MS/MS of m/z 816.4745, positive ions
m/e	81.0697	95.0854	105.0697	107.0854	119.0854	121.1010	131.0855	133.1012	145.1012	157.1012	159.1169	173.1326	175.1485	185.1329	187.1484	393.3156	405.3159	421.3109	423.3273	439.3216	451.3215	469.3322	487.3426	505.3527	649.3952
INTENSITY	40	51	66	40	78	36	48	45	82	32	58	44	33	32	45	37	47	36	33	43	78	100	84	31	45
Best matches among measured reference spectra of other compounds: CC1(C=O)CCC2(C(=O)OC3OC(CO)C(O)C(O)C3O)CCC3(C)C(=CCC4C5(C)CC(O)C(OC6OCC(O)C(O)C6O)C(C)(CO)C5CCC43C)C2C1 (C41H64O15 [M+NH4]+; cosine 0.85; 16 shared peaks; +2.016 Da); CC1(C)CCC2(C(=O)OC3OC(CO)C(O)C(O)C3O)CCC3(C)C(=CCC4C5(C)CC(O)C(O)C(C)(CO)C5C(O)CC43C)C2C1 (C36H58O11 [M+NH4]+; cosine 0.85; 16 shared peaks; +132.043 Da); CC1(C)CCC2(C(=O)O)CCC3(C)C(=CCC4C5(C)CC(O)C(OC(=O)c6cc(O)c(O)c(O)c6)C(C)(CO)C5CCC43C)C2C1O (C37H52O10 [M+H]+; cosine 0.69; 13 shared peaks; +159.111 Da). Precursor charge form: [M+NH4]+. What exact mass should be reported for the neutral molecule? 798.4402. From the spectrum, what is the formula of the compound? C41H66O15. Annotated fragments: 487.3426 C30H47O5+; 469.3322 C30H45O4+; 451.3215 C30H43O3+; 145.1012 C11H13+; 119.0854 C9H11+. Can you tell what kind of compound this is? Terpene glycosides. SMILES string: CC1(CO)CCC2(C(=O)OC3OC(CO)C(O)C(O)C3O)CCC3(C)C(=CCC4C5(C)CC(O)C(OC6OCC(O)C(O)C6O)C(C)(CO)C5CCC43C)C2C1. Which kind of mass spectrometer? Orbitrap ID-X. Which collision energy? NCE 15/20/60 merged.
